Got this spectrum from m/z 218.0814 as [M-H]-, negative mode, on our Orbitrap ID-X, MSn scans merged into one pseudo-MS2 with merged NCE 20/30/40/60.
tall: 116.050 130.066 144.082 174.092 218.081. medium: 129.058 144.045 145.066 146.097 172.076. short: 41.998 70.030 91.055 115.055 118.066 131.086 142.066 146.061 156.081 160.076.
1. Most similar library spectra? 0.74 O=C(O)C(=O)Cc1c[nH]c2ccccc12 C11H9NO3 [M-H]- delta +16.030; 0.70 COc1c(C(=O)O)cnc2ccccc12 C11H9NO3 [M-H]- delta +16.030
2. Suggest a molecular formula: C12H13NO3
3. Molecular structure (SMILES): O=C(O)CN1C(=O)CCCc2ccccc21
